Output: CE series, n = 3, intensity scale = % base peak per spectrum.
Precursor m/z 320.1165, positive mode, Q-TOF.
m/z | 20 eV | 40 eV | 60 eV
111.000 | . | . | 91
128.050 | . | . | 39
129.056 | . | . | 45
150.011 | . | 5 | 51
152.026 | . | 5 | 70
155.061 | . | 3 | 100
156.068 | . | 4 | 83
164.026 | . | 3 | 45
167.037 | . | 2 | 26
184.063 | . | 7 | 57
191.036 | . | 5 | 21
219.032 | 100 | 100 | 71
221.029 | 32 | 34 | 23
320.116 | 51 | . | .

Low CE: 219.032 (C11H8ClN2O+) most intense. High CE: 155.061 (C10H7N2+) most intense.
adduct: [M+H]+
fragments: 219.032 C11H8ClN2O+, 191.036 C10H8ClN2+, 156.068 C10H8N2+, 155.061 C10H7N2+, 111.000 C6H4Cl+
formula: C16H18ClN3O2
smiles: Cc1c(C(=O)N2CCOCC2C)cnn1-c1ccc(Cl)cc1
